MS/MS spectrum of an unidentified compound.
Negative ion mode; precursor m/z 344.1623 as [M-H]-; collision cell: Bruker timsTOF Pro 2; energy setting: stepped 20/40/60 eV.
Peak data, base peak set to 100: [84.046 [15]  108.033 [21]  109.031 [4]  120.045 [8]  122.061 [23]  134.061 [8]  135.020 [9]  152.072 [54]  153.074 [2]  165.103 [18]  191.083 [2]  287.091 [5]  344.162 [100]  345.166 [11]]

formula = C18H23N3O4
smiles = CC(C)COc1ccc(NC(=O)N2CCOC(c3ccco3)C2)cn1
name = 2-(furan-2-yl)-N-[6-(2-methylpropoxy)pyridin-3-yl]morpholine-4-carboxamide
